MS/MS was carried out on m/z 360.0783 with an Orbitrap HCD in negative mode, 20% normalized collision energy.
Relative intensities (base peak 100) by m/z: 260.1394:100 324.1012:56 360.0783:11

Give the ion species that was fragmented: [M+Cl]-. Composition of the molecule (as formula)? C14H19N3O4S. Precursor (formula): C14H19ClN3O4S-. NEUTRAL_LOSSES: ClH (hydrogen chloride) to 324.1012. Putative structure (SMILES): c12cc(NC(=O)C3CCOCC3)ccc1N(C)S(=O)(=O)N2C.
